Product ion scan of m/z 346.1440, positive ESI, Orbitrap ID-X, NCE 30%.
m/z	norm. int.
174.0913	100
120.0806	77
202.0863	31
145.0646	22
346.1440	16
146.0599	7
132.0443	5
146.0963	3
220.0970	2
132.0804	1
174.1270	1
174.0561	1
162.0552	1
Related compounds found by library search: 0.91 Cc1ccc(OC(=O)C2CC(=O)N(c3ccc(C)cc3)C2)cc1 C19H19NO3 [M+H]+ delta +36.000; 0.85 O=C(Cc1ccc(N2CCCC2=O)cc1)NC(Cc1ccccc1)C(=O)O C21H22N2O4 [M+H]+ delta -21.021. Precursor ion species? [M+H]+. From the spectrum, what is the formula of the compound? C22H19NO3. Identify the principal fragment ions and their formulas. 202.0863 C12H12NO2+, 174.0913 C11H12NO+, 120.0806 C8H10N+. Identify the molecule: naphthalen-1-yl 1-(4-methylphenyl)-5-oxopyrrolidine-3-carboxylate. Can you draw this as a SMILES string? Cc1ccc(N2CC(C(=O)Oc3cccc4ccccc34)CC2=O)cc1.
